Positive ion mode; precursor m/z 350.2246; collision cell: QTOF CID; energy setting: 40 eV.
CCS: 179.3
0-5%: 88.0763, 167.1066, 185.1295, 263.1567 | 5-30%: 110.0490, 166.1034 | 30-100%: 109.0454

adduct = [M+H]+
formula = C19H28FN3O2
smiles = c1ccc(CN(C(=O)NCC(C)(C)N2CCOCC2)C2CC2)c(F)c1
name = 3-cyclopropyl-3-[(2-fluorophenyl)methyl]-1-[2-methyl-2-(morpholin-4-yl)propyl]urea
